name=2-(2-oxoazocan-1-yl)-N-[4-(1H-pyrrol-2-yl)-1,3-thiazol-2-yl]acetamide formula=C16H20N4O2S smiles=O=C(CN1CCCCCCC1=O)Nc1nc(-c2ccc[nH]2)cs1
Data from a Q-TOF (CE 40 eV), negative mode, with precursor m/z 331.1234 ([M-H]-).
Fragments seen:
208.110   100 | 137.018   39 | 164.029   39 | 331.123   14 | 165.103   12 | 91.031   11 | 163.021   8 | 98.037   8 | 122.006   4 | 132.056   2
Collision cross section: 184.6
